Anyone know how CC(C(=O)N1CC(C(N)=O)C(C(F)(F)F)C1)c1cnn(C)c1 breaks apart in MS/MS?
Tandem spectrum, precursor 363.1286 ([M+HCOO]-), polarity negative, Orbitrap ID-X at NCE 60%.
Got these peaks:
> mass=41.9981, height=0.27
> mass=44.9977, height=1.00
> mass=65.0028, height=0.04
> mass=92.0137, height=0.21
> mass=112.0199, height=0.03
> mass=121.0402, height=0.12
> mass=122.0243, height=0.03
> mass=152.0823, height=0.03
